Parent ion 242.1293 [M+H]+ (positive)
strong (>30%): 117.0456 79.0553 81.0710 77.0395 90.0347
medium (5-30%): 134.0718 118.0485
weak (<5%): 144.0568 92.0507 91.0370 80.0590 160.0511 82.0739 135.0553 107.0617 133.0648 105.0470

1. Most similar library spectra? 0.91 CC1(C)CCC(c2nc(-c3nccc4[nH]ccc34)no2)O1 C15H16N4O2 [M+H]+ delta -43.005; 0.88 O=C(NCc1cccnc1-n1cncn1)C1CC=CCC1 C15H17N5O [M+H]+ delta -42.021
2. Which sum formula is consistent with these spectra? C14H15N3O
3. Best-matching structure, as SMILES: CC1(C(=O)Nc2nccc3cc[nH]c23)CC=CC1
4. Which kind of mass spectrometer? Bruker timsTOF Pro 2
5. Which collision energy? 60 eV
6. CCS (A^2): 154.8
